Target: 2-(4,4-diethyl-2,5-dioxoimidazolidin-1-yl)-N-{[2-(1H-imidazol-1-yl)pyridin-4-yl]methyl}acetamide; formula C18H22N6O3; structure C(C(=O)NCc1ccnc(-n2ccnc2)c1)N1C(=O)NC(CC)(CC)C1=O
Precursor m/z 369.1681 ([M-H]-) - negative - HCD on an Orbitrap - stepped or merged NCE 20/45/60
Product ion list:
41.9980 219
111.0194 45
125.0350 105
144.0561 87
155.0819 544
230.1037 105
325.1048 99
369.1680 999
